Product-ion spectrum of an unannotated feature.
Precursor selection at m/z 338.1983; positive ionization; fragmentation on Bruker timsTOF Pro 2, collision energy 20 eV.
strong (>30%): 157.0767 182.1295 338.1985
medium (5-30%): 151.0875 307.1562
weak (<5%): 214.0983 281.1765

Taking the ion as [M+H]+, the neutral mass is 338.1983 - 1.0073 = 337.1910 Da.
Of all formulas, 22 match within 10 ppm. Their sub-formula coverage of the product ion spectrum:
C16H24FN5O2 -1.1 ppm, 86%
C19H23N5O +2.3 ppm, 100%
C17H28N3O2P -2.6 ppm, 86%
C16H27N5OS -7.7 ppm, 86%
Chosen: C19H23N5O. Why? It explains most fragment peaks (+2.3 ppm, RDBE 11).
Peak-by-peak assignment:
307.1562 C18H19N4O+, loss of methylamine (CH5N)
182.1295 C9H16N3O+, loss of C10H8N2
157.0767 C10H9N2+, loss of C9H15N3O
151.0875 C8H11N2O+, loss of C11H13N3
Fragment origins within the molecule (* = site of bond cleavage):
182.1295 *N(C)C(=O)c1cc(C(C)C)nn1C
157.0767 *Cc1cc(-c2ccccc2)[nH]n1
151.0875 *C(=O)c1cc(C(C)C)nn1C
We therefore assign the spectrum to CC(C)c1cc(C(=O)N(C)Cc2cc(-c3ccccc3)[nH]n2)n(C)n1, a compound of formula C19H23N5O.
